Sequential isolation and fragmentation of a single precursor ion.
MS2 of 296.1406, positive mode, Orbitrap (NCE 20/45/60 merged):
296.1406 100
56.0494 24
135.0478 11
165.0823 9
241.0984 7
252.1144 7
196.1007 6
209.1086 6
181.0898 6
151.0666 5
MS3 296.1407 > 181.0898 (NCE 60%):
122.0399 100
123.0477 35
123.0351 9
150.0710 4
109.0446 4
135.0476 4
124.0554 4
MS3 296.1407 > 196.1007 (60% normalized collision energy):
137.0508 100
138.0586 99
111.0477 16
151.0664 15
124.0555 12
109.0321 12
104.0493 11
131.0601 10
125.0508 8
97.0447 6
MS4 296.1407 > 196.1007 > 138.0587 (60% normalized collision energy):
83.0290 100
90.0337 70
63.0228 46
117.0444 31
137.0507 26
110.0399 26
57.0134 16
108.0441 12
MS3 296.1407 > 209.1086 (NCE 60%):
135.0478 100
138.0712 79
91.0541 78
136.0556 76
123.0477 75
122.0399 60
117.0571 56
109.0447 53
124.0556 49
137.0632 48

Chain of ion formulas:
C14H19FN3O3+ -(C4H7N2O2)-> C10H12FNO+
C14H19FN3O3+ -(C4H6NO2)-> C10H13FN2O+ -(C3H6O)-> C7H7FN2+
C14H19FN3O3+ -(C3H5NO2)-> C11H14FN2O+
{"adduct": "[M+H]+", "formula": "C14H18FN3O3", "smiles": "NCC1CN(c2ccc(N3CCOCC3)c(F)c2)C(=O)O1"}
